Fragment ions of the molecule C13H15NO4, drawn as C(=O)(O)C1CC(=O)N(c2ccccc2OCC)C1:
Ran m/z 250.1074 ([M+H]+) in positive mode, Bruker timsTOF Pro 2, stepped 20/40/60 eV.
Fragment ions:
m/z (Th) = 77.0387 79.0544 80.0499 94.0654 95.0493 103.0547 106.0653 109.0522 120.0447 122.0603 135.0682 148.0392 148.0760 150.0918 176.0710 204.0658 204.1027 222.0767 232.0974 250.1081
I = 35 3 3 18 31 3 4 4 20 100 8 3 10 45 28 7 6 53 7 50
label = [C6H5+] [C6H7+] [C5H6N+] [C6H8N+] [C6H7O+] [C8H7+] [C7H8N+] [C6H7NO+] [C7H6NO+] [C7H8NO+] [C8H9NO+] [C8H6NO2+] [C9H10NO+] [C9H12NO+] [C10H10NO2+] [C11H10NO3+] [C12H14NO2+] [C11H12NO4+] [C13H14NO3+] [C13H16NO4+]
